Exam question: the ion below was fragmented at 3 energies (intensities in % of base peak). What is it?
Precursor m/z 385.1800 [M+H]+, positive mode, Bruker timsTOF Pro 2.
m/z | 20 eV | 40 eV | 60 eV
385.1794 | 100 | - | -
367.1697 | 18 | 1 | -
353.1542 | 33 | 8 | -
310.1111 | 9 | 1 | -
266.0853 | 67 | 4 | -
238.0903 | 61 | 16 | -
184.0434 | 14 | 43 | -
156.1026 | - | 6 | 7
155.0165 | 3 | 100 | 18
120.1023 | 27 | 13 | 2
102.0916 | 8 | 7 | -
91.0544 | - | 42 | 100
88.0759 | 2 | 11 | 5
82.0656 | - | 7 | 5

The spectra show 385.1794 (C18H29N2O5S+) as the strongest signal at low energy, with 91.0544 (C7H7+) taking its place at high energy.
FRAGMENTS: 367.1697 C18H27N2O4S+; 353.1542 C17H25N2O4S+; 266.0853 C13H16NO3S+; 238.0903 C12H16NO2S+; 184.0434 C8H10NO2S+; 155.0165 C7H7O2S+; 120.1023 C5H14NO2+; 91.0544 C7H7+
FORMULA: C18H28N2O5S
SMILES: COCCN(CCO)C(=O)C1CCN(S(=O)(=O)c2ccc(C)cc2)CC1
NAME: N-(2-hydroxyethyl)-N-(2-methoxyethyl)-1-(4-methylbenzenesulfonyl)piperidine-4-carboxamide
